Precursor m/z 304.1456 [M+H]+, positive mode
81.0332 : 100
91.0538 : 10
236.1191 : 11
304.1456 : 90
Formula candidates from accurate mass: C17H22NO2P (-1.6 ppm), C18H22ClNO (-2.2 ppm), C11H21F4N3S (-3.0 ppm), C19H17N3O (+3.8 ppm); 14 CHNOPSFCl formulas within 5 ppm. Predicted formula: C19H17N3O. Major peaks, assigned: 236.1191 C15H14N3+, 91.0538 C7H7+, 81.0332 C5H5O+. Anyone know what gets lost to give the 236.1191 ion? C4H4O. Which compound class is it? Organoheterocyclic compounds / Benzimidazoles. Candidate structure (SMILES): c1ccc(Cn2c(NCc3ccco3)nc3ccccc32)cc1. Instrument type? Orbitrap ID-X. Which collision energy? 20% (normalized).
